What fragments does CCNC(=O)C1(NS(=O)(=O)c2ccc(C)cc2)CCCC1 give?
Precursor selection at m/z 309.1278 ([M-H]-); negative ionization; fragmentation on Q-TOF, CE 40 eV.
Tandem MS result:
Ion m/z	Abund
91.0563	3
106.0666	22
155.0175	14
170.0283	100
236.0750	5
309.1282	2
CCS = 174.1
